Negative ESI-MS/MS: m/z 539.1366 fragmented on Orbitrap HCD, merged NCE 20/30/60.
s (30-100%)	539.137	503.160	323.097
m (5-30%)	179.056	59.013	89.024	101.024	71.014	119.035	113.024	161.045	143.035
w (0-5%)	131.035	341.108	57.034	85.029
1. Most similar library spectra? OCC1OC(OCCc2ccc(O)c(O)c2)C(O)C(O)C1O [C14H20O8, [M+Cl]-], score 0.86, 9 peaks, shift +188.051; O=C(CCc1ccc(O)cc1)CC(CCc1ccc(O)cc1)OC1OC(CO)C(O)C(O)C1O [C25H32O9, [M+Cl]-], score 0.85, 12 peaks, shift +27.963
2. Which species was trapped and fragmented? [M+Cl]-
3. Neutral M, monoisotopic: 504.1690
4. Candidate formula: C18H32O16
5. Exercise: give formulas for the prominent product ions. 503.160 C18H31O16-, 323.097 C12H19O10-, 179.056 C6H11O6-
6. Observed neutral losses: ClH (hydrogen chloride) to 503.160
7. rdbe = 3
8. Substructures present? alcohol; glycoside
9. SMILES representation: C1(O)C(O)C(CO)OC(OC2C(O)C(CO)OC2(CO)OC2OC(CO)C(O)C(O)C2O)C1O
10. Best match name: Melezitose
